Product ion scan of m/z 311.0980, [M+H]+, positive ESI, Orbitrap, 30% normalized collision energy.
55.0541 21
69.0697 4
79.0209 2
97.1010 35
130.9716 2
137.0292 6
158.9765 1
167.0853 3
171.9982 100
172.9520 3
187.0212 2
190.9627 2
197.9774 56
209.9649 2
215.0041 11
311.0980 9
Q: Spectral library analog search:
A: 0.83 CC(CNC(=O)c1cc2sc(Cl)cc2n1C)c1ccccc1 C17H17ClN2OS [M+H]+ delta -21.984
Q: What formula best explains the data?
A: C15H19ClN2OS
Q: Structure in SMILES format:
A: Cn1c(C(=O)NC2CCCCCC2)cc2sc(Cl)cc21
